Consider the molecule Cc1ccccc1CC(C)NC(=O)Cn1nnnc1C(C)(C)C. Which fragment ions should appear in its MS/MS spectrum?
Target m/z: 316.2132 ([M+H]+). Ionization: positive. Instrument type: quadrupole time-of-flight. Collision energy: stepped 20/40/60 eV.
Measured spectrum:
intense [over 30%]: 105.071,133.102
moderate [5 to 30%]: 288.207,145.102,316.214,156.114,190.123
faint [up to 5%]: 130.078,79.055,77.039,103.055,232.145,129.071,91.055,117.071,148.113
